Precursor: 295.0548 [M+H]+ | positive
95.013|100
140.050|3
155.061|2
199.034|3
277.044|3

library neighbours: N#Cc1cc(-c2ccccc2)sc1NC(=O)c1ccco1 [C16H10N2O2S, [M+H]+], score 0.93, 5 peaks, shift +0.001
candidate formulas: C10H16Cl2N4S (+0.9 ppm), C6H17ClFN4O2PS (-2.4 ppm), C16H10N2O2S (+4.2 ppm); 67 CHNOPSFCl formulas within 10 ppm
formula: C16H10N2O2S
precursor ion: C16H11N2O2S+
fragments: 277.044 C16H9N2OS+, 95.013 C5H3O2+
smiles: N#Cc1cc(-c2ccccc2)sc1NC(=O)c1ccoc1
instrument: Bruker timsTOF Pro 2
collision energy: 40 eV
